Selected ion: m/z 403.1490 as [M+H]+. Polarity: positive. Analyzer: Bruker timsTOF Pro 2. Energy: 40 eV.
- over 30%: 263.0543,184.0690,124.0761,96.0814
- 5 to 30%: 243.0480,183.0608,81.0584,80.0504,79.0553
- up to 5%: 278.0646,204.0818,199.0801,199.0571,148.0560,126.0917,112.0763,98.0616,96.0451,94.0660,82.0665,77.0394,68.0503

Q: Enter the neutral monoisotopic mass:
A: 402.1413
Q: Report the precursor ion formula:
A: C21H24FN2O3S+
Q: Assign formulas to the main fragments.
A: 263.0543 C14H12FO2S+, 243.0480 C14H11O2S+, 184.0690 C13H9F+, 183.0608 C13H8F+, 124.0761 C7H10NO+, 96.0814 C6H10N+, 81.0584 C5H7N+, 68.0503 C4H6N+
Q: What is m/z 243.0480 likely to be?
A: C14H11O2S+
Q: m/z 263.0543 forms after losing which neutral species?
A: C7H12N2O
Q: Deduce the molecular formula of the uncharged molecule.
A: C21H23FN2O3S
Q: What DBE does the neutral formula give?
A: 11
Q: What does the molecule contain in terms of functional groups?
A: sulfone, secondary amine, benzene ring, aryl fluoride
Q: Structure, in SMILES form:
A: CCc1onc(C)c1CNC(c1ccc(F)cc1)c1cccc(S(C)(=O)=O)c1
